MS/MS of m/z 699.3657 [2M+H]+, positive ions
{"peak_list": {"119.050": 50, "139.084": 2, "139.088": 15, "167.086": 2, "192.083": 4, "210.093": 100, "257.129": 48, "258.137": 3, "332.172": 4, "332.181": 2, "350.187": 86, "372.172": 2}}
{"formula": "C21H23N3O2", "fragments": "350.187 C21H24N3O2+; 210.093 C14H12NO+; 119.050 C8H7O+", "smiles": "O=C(Nc1ccccc1)c1cccc(CN2CCC3C(=O)NCC3C2)c1", "instrument": "Bruker timsTOF Pro 2", "collision_energy": "60 eV", "ccs": "258.3"}
